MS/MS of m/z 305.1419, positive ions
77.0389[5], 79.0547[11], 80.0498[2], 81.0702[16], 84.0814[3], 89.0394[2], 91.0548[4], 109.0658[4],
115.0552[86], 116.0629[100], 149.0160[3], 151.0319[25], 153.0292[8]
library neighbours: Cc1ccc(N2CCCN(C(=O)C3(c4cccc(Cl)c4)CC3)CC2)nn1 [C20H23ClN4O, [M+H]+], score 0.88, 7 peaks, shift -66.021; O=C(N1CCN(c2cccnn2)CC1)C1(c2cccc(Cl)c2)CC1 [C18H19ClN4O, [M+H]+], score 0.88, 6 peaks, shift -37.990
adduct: [M+H]+
neutral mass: 304.1342
formula: C17H21ClN2O
smiles: O=C(NC1CCc2c(Cl)cccc21)C1CC12CCNCC2
instrument: Bruker timsTOF Pro 2
collision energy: 60 eV
ccs: 177.3
